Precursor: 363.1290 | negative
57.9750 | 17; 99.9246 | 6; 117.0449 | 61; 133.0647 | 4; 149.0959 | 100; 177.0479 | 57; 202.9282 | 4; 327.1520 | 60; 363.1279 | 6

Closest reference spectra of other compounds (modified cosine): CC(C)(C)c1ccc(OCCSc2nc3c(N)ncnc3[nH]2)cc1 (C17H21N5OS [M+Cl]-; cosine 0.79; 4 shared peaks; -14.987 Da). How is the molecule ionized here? [M+Cl]-. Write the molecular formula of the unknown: C19H24N2OS. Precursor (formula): C19H24ClN2OS-. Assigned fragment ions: 327.1520 C19H23N2OS-, 149.0959 C10H13O-, 133.0647 C9H9O-, 57.9750 CNS-. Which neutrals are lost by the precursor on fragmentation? ClH (hydrogen chloride) to 327.1520. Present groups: aniline nitrogen; benzene ring. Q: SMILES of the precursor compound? c1ccc(NC(=S)NCCOc2ccc(C(C)(C)C)cc2)cc1. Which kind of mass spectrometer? Orbitrap ID-X. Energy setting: stepped or merged NCE 15/20/60.
